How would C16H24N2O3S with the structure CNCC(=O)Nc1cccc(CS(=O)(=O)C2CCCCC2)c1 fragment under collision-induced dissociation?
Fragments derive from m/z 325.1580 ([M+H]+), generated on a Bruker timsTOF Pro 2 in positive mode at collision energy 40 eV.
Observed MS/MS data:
strong (>30%): 120.081 [C8H10N+] 108.081 [C7H10N+] 106.066 [C7H8N+]
medium (5-30%): 178.111 [C10H14N2O+] 107.073 [C7H9N+] 93.058 [C6H7N+] 91.055 [C7H7+]
weak (<5%): 149.108 [C9H13N2+]
Collision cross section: 173.7
